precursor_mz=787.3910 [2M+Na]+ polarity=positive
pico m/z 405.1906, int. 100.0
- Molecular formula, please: C21H26N4O3
- Instrument: Bruker timsTOF Pro 2
- Collision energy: 20/40/60 eV combined
- CCS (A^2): 268.6
